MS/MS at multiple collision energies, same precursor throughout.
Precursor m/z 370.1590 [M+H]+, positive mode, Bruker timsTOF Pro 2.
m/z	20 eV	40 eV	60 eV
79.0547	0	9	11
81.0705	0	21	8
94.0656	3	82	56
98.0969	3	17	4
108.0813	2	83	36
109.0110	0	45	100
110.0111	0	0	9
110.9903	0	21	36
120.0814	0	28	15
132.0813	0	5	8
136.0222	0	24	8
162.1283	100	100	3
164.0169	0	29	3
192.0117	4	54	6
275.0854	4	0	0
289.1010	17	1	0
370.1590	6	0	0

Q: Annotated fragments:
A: 289.1010 C15H17N2O2S+; 192.0117 C9H6NO2S+; 164.0169 C8H6NOS+; 162.1283 C11H16N+; 136.0222 C7H6NS+; 120.0814 C8H10N+; 108.0813 C7H10N+; 98.0969 C6H12N+
Q: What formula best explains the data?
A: C20H23N3O2S
Q: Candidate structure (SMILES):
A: Cn1cccc1C1CCCCCN1C(=O)Cc1coc(-c2cccs2)n1
Q: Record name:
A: 1-[2-(1-methyl-1H-pyrrol-2-yl)azepan-1-yl]-2-[2-(thiophen-2-yl)-1,3-oxazol-4-yl]ethan-1-one
